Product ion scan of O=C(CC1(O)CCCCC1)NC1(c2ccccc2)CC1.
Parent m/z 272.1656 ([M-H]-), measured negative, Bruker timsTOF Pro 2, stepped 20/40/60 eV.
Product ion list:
# high, 30-100%
174.092
# mid, 5-30%
132.081,156.082,172.076,272.167
# low, 0-5%
91.056,96.045,102.035,117.034,159.069
